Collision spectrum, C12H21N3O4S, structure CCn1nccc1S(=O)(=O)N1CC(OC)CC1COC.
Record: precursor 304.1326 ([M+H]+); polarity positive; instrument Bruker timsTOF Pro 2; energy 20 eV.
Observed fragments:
#Product m/z	Relative intensity	Annotation
80.051	75	C5H6N+
98.061	60	C5H8NO+
112.076	119	C6H10NO+
113.084	999	C6H11NO+
128.071	74	C6H10NO2+
139.087	273
143.028	86	C5H7N2OS+
148.043	158	C5H10NO2S+
159.023	260	C5H7N2O2S+
176.038	160	C6H10NO3S+
176.119	319
208.065	72	C7H14NO4S+
208.145	99
240.081	432	C10H14N3O2S+
272.107	731	C11H18N3O3S+
304.133	522	C12H22N3O4S+
